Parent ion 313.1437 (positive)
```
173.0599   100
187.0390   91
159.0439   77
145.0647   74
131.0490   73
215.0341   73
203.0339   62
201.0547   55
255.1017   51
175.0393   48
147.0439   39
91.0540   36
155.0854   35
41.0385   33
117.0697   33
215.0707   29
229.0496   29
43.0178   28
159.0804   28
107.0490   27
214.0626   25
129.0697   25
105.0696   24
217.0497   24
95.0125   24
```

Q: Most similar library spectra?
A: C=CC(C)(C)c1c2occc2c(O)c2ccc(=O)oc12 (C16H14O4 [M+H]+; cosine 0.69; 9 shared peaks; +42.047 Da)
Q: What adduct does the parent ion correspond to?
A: [M+H]+
Q: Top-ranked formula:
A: C19H20O4
Q: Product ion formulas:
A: 215.0341 C12H7O4+, 203.0339 C11H7O4+, 187.0390 C11H7O3+, 173.0599 C11H9O2+, 159.0439 C10H7O2+
Q: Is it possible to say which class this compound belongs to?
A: Pyranocoumarins
Q: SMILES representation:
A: C=CC(C)(C)c1c2c(c(O)c3ccc(=O)oc13)C=CC(C)(C)O2
Q: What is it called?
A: nor-Dentatin
Q: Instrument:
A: Orbitrap ID-X
Q: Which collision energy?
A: NCE 60
